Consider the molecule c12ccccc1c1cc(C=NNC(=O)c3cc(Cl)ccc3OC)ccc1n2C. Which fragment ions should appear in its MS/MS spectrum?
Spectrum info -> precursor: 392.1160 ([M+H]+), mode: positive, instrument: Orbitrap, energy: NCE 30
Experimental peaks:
s >30%: 169.005 [C8H6ClO2+] 207.092 [C14H11N2+] | m 5-30%: 180.081 [C13H10N+] 186.032 [C8H9ClNO2+] 211.027 [C9H8ClN2O2+] 392.116 [C22H19ClN3O2+] | w <5%: 184.076
